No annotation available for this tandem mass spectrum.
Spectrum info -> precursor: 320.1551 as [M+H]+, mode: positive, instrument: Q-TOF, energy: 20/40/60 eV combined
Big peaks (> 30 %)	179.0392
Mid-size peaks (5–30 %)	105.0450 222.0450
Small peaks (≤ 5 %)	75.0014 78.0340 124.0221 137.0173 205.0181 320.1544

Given [M+H]+, one obtains M = 320.1551 - 1.0073 = 319.1478 Da.
Got 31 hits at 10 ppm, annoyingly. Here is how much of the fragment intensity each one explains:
C15H27ClNO2P +3.2 ppm, 84%
C15H21N5OS +3.6 ppm, 100%
C14H23ClFN3O2 +4.8 ppm, 87%
C12H19F2N5O3 +7.0 ppm, 89%
On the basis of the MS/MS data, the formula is C15H21N5OS (+3.6 ppm; 8 rings and double bonds).
Can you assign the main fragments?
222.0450 C8H8N5OS+, loss of C7H14
179.0392 C7H7N4S+, loss of C8H15NO
78.0340 C5H4N+, loss of C10H18N4OS
Annotation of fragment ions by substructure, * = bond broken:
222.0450 *NC(=O)Nc1nnc(-c2ccccn2)s1
179.0392 *Nc1nnc(-c2ccccn2)s1
78.0340 *c1ccccn1
Taken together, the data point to 3-(3-ethylpentan-3-yl)-1-[5-(pyridin-2-yl)-1,3,4-thiadiazol-2-yl]urea (C15H21N5OS; O=C(Nc1nnc(-c2ccccn2)s1)NC(CC)(CC)CC).
